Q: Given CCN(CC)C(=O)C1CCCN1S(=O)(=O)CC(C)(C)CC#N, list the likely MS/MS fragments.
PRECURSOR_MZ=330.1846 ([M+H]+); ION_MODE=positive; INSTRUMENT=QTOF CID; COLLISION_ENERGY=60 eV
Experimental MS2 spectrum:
TALL	70.066 / 96.082
MEDIUM	68.050 / 77.039 / 79.055 / 80.051 / 81.058 / 102.092
SHORT	69.071 / 74.096 / 94.066
Ion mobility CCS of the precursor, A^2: 171.4
